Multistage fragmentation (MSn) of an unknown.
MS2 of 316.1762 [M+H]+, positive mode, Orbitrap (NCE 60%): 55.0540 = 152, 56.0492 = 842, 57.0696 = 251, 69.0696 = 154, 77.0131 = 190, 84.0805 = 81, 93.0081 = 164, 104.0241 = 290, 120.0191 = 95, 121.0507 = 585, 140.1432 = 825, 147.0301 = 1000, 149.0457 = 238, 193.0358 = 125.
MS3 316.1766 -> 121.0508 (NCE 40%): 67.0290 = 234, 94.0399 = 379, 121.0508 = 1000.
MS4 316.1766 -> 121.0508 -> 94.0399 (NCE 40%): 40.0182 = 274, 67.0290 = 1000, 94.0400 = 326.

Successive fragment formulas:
C16H22N5O2+ -(C11H17NO2)-> C5H5N4+ -(CHN)-> C4H4N3+
FORMULA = C16H21N5O2
SMILES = CC(C)(C)C1CCN(C(=O)c2nc3cncnc3[nH]c2=O)CC1
